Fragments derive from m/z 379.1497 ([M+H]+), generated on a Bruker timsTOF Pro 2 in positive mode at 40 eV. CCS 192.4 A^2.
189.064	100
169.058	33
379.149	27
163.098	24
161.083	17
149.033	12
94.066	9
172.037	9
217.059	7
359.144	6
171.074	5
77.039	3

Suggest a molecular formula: C17H17F3N6O. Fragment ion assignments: 189.064 C8H8F3N2+, 172.037 C8H5F3N+, 149.033 C5H4F3N2+. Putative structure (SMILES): Cc1nn(C)c2ncc(NC(=O)C3CCn4c(cnc4C(F)(F)F)C3)cc12.
